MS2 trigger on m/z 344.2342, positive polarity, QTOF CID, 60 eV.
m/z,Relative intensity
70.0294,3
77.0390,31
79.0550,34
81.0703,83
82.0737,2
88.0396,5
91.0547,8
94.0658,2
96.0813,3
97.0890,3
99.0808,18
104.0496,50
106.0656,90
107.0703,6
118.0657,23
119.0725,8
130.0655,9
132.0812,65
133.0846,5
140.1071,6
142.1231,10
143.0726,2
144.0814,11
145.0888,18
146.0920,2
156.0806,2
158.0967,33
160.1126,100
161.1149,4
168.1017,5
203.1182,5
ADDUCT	[M+H]+
FORMULA	C20H29N3O2
GROUPS	aniline nitrogen; urea; benzene ring; piperidine; morpholine
SMILES	O=C(NC1CCN(c2ccccc2)CC1)N1CCOC2(CCCC2)C1
NAME	N-(1-phenylpiperidin-4-yl)-6-oxa-9-azaspiro[4.5]decane-9-carboxamide
